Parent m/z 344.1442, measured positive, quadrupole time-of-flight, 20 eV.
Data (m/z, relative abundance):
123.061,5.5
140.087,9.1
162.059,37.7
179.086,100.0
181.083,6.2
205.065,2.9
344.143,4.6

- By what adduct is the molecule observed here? [M+H]+
- Neutral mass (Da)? 343.1366
- Can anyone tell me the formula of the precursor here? C15H23FN3O3S+
- Fragmentation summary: 162.059 C6H12NO2S+, 140.087 C8H11FN+, 123.061 C8H8F+
- Annotate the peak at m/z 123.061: C8H8F+
- m/z 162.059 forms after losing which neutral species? C9H11FN2O
- What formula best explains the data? C15H22FN3O3S
- Number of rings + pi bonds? 6
- Functional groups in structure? sulfonamide; urea; benzene ring; piperidine; aryl fluoride
- Enter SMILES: O=C(NCCc1ccc(F)cc1)NC1CCCN(S(C)(=O)=O)C1
- Chemical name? 1-[2-(4-fluorophenyl)ethyl]-3-(1-methanesulfonylpiperidin-3-yl)urea
